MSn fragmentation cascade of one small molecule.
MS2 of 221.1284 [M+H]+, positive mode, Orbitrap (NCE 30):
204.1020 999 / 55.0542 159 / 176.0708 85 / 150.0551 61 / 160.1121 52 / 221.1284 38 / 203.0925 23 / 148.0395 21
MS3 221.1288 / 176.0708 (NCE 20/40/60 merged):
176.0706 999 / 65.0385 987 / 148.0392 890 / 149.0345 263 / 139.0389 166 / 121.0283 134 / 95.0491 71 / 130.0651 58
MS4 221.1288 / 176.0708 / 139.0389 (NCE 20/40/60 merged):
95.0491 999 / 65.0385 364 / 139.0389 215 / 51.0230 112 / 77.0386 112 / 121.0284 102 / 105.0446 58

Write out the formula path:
C12H17N2O2+, minus C2H7N gives C10H10NO2+
1. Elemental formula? C12H16N2O2
2. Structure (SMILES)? NC1CCN(c2ccc(C(=O)O)cc2)CC1
